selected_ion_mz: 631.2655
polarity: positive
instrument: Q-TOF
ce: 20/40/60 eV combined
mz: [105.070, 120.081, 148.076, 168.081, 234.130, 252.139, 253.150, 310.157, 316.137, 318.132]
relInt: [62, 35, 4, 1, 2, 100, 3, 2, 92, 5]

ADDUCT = [2M+H]+
FORMULA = C18H21NO2S
FRAGMENTS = 316.137 C18H22NO2S+, 252.139 C17H18NO+, 148.076 C9H10NO+, 120.081 C8H10N+, 105.070 C8H9+
SMILES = Cc1ccc(CC(=O)Nc2cccc(CS(C)=O)c2C)cc1
